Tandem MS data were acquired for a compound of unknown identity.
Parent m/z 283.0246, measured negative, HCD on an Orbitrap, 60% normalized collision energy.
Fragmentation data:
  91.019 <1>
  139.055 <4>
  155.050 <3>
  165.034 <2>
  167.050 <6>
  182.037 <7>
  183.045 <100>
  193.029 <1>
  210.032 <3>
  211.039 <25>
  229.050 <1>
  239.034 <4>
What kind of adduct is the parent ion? [M-H]-. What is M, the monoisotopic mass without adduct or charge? 284.0321. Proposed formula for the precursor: C15H7O6-. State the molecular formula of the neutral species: C15H8O6. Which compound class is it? Anthracenecarboxylic acids and derivatives. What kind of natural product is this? Polyketides > Polycyclic aromatic polyketides. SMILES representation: O=C(O)c1cc(O)c2c(c1)C(=O)c1cccc(O)c1C2=O. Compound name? Rhein.
